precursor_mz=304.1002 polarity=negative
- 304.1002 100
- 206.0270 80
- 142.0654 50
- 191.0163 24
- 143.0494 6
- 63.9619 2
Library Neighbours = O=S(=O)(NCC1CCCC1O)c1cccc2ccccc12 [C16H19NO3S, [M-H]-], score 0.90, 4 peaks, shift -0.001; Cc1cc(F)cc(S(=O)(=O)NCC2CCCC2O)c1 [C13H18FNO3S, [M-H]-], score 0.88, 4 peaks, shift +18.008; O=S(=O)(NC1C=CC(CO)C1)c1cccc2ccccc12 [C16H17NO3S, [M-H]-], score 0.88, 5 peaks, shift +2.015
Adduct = [M-H]-
Neutral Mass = 305.1086
Candidate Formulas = C11H19F4NO2S (+0.7 ppm), C9H16FN7O2S (+1.5 ppm), C16H19NO3S (-3.6 ppm), C14H13F2N5O (-4.4 ppm), C8H21ClFN5O2S (-4.5 ppm); 21 CHNOPSFCl formulas within 5 ppm
Formula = C16H19NO3S
Smiles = O=S(=O)(NCC1(O)CCCC1)c1ccc2ccccc2c1
Instrument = Orbitrap ID-X
Collision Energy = NCE 20/45/60 merged
